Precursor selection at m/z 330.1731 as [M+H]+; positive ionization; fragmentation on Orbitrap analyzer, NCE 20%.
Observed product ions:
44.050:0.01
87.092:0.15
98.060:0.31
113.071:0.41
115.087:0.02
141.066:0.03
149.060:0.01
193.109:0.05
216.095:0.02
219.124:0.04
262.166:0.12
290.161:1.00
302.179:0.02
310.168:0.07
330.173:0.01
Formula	C14H21F2N5O2
Smiles	c1(C(F)F)c(NC(=O)N2CCNC(=O)C2C)cnn1CC(C)C
